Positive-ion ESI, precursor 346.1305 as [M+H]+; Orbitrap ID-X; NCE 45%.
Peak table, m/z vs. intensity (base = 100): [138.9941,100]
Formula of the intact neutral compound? C18H20ClN3O2
What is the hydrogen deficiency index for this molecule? 10
SMILES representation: O=C(c1ccccc1Cl)N1CCCC(Cc2nc(C3CC3)no2)C1
